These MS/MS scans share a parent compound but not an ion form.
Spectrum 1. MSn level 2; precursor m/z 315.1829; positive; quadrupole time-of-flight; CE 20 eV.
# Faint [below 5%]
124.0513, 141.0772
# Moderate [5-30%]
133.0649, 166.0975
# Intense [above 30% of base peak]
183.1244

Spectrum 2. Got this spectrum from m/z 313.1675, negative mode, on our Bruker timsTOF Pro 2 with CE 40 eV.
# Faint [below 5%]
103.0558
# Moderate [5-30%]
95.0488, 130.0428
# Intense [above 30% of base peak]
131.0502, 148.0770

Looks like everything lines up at 314.1756 from 315.1829 as [M+H]+; 314.1748 from 313.1675 as [M-H]- neutral.
formula: C17H22N4O2
fragments: from the [M-H]- precursor, 148.0770 C9H10NO-; 131.0502 C9H7O-; 130.0428 C7H4N3-; 95.0488 C6H7O-
smiles: Cc1cc(NC(=O)NC2CCc3c(O)cccc32)nn1C(C)C
